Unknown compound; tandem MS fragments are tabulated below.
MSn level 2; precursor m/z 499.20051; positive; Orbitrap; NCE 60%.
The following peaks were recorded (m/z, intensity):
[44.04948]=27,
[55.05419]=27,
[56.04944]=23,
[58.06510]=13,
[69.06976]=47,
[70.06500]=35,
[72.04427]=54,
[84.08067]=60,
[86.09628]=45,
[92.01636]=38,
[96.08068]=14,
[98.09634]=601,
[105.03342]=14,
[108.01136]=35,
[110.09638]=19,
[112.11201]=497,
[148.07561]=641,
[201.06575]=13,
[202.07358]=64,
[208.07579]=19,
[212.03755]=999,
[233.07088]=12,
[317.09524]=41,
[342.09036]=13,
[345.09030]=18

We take [M+H]+, so the intact neutral weighs 499.20051 - 1.0073 = 498.1932 Da.
formula_candidates=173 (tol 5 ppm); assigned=C25H30N4O5S; error=-0.9 ppm; rdbe=13
Which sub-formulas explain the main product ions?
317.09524 C16H17N2O3S+, loss of C9H14N2O2
212.03755 C9H10NO3S+, loss of C16H21N3O2
148.07561 C9H10NO+, loss of C16H21N3O4S
112.11201 C7H14N+, loss of C18H17N3O5S
98.09634 C6H12N+, loss of C19H19N3O5S
86.09628 C5H12N+, loss of C20H19N3O5S
84.08067 C5H10N+, loss of C20H21N3O5S; tetrahydropyridinium (piperidine type)
72.04427 C3H6NO+, loss of C22H25N3O4S
69.06976 C5H9+, loss of C20H22N4O5S
Here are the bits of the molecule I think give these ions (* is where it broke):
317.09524 *C(=C(O)c1ccc(S(=O)(=O)N(C)C)cc1)C(*)c1cccnc1
112.11201 *CCN1CCCCC1
98.09634 *CN1CCCCC1
86.09628 *N1CCCCC1
Everything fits S(=O)(=O)(c1ccc(C(O)=C2C(=O)C(=O)N(CCN3CCCCC3)C2c2cccnc2)cc1)N(C)C, a C25H30N4O5S molecule.
